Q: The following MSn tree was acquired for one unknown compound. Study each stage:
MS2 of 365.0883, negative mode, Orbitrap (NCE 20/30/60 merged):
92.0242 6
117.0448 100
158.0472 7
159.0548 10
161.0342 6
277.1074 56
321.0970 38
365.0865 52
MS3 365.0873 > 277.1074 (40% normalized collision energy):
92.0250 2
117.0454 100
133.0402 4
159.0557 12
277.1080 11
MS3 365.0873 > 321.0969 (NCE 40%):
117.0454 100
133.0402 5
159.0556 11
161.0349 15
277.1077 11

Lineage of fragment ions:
C18H13N4O5- -(C2O4)-> C16H13N4O-
C18H13N4O5- -(CO2)-> C17H13N4O3-
Adduct: [M-H]-
Formula: C18H14N4O5
Smiles: O=C(O)c1ccc(Nc2nccc(Nc3ccc(O)c(C(=O)O)c3)n2)cc1
